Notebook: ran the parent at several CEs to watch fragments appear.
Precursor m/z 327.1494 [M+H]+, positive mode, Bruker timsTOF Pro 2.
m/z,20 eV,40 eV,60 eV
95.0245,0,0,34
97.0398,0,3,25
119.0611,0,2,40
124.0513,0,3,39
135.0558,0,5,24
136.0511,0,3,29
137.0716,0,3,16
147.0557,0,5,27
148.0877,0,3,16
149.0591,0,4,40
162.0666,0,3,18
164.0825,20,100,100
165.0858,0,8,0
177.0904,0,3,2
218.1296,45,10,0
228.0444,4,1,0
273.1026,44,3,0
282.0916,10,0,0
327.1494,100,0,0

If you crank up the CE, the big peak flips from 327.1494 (C14H23N4O3S+) to 164.0825 (C8H10N3O+).
Q: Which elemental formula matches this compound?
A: C14H22N4O3S
Q: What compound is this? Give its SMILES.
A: CCNS(=O)(=O)C1CCN(c2nccnc2OC2CCC2)C1
